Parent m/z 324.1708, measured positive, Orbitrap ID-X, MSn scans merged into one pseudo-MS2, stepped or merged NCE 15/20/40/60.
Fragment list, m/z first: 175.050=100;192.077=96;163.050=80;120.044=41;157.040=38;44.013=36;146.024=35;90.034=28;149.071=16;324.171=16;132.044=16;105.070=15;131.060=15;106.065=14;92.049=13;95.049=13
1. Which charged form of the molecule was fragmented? [M+H]+
2. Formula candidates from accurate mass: C19H21N3O2 (+0.5 ppm), C9H19F2N9O2 (+1.7 ppm), C16H25ClF3N (+2.4 ppm), C16H22FN3O3 (-3.1 ppm); 14 CHNOPSFCl formulas within 5 ppm
3. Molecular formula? C19H21N3O2
4. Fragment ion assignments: 192.077 C9H10N3O2+, 175.050 C9H7N2O2+, 163.050 C8H7N2O2+
5. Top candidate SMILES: CC1(C)CN(C(=O)Nc2cccc(C(N)=O)c2)C1c1ccccc1
